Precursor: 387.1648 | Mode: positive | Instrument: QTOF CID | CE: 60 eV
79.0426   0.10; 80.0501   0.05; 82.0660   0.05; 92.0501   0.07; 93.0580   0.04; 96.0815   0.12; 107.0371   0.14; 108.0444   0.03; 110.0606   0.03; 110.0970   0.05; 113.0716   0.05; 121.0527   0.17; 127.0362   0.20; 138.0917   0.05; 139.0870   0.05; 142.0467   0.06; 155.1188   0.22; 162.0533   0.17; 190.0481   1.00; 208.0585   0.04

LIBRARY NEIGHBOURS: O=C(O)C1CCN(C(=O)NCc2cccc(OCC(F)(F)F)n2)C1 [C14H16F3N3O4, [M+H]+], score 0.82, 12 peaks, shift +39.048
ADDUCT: [M+H]+
CANDIDATE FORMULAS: C12H24F6N4OS (+0.1 ppm), C17H21F3N4O3 (+2.5 ppm), C17H27ClN4O2S (+8.3 ppm), C15H30O9S (-9.1 ppm), C13H24F2N4O7 (-9.8 ppm); 107 CHNOPSFCl formulas within 10 ppm
FORMULA: C17H21F3N4O3
PRECURSOR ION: C17H22F3N4O3+
FRAGMENTS: 190.0481 C8H7F3NO+; 162.0533 C7H7F3N+; 155.1188 C8H15N2O+
GROUPS: lactam; urea; pyridine; piperidine; trifluoromethyl
SMILES: O=C1CC2(CCN(C(=O)NCc3cccc(OCC(F)(F)F)n3)CC2)CN1
